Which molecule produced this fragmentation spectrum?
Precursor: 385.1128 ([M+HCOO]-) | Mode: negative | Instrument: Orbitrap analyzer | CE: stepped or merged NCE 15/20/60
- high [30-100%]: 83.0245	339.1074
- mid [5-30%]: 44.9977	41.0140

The [M+HCOO]- assignment implies a neutral mass of 385.1128 - 44.9982 = 340.1146 Da.
Neutral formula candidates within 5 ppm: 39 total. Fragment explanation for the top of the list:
C15H15F3N4O2 -0.3 ppm, 100%
C13H12N10O2 +0.4 ppm, 100%
C10H21N4O7P -0.6 ppm, 100%
C20H18ClFN2 +1.0 ppm, 100%
C12H16N6O6 +4.3 ppm, 100%
Fragment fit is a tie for C15H15F3N4O2 and C13H12N10O2. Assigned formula C15H15F3N4O2 (-0.3 ppm, RDBE 9).
Product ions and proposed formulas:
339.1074 C15H14F3N4O2-, loss of formic acid from the adduct (CH2O2)
83.0245 C3H3N2O-, loss of C13H13F3N2O3
41.0140 CHN2-, loss of C15H15F3N2O4
Our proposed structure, Cc1nc(C2(NC(=O)c3ccc(C(F)(F)F)nc3)CCCC2)no1, matches the formula C15H15F3N4O2.
